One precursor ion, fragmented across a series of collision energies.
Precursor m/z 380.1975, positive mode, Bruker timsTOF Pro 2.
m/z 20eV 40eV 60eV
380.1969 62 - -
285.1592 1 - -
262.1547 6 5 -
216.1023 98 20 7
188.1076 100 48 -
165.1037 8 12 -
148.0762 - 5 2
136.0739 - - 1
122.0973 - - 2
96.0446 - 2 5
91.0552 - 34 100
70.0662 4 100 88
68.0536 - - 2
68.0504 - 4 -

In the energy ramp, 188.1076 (C12H14NO+) starts as the base peak and 91.0552 (C7H7+) ends as it.
{"adduct": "[M+H]+", "fragments": "216.1023 C13H14NO2+; 188.1076 C12H14NO+; 165.1037 C9H13N2O+; 91.0552 C7H7+; 70.0662 C4H8N+", "formula": "C22H25N3O3", "smiles": "O=C(C1CCCN1C(=O)Cc1ccccc1)N1CCC(Oc2ccccn2)C1"}
